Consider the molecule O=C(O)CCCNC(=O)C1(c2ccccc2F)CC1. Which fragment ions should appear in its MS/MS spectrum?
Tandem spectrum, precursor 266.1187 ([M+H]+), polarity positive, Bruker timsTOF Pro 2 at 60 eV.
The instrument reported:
 ProductMz height [%]
   83.0293         10
   89.0386          4
  109.0450         87
  115.0544        100
  133.0449         62
  135.0602         13
